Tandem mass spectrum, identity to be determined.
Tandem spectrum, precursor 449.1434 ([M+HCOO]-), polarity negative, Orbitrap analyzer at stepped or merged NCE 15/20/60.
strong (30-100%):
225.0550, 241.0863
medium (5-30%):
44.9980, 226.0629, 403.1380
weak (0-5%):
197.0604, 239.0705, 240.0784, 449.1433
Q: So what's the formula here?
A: C21H24O8
Q: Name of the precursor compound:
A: Pinostilbenoside
Q: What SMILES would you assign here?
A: COc1cc(O)cc(C=Cc2ccc(OC3OC(CO)C(O)C(O)C3O)cc2)c1
